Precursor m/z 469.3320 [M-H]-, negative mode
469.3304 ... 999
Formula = C30H46O4
Instrument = Orbitrap ID-X
Collision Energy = 60% (normalized)
